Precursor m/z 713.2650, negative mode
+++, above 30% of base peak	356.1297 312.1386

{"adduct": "[2M-H]-", "neutral_mass": "357.1358", "formula": "C15H23N3O5S", "rdbe": "6", "groups": "carboxylic acid; sulfonamide; pyrrolidine; pyrazole", "smiles": "CCC1C(C(=O)O)CCN1S(=O)(=O)c1cnn(C2CCOCC2)c1", "instrument": "Bruker timsTOF Pro 2", "collision_energy": "40 eV", "ccs": "250.8"}
